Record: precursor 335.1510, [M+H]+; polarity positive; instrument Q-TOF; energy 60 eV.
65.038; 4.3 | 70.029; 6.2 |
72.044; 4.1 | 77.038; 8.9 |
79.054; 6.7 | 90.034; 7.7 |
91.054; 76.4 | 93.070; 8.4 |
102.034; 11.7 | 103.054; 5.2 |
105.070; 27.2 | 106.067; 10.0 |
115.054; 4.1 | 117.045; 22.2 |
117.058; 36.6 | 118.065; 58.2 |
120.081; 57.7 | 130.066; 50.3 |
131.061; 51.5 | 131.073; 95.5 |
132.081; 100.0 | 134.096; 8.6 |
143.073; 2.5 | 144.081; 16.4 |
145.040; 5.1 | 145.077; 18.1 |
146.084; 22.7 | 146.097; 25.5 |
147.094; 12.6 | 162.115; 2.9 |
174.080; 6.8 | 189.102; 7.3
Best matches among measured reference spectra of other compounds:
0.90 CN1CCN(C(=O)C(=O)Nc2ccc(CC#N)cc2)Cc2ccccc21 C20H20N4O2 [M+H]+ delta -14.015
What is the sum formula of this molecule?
C19H18N4O2
Any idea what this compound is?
N-(3-cyanophenyl)-2-(1-methyl-2,3,4,5-tetrahydro-1H-1,4-benzodiazepin-4-yl)-2-oxoacetamide
Candidate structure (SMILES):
CN1CCN(C(=O)C(=O)Nc2cccc(C#N)c2)Cc2ccccc21
